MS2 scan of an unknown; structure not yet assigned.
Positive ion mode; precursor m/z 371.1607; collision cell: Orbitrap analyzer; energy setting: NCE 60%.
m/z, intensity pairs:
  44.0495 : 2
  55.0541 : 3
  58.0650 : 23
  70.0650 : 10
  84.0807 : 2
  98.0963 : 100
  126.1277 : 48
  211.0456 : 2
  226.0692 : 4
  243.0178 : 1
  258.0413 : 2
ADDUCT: [M+H]+
FORMULA: C21H26N2S2
CLASS: Benzothiazines / Phenothiazines
SMILES: C1CCN(C)C(CCN2c3ccccc3Sc3ccc(SC)cc32)C1
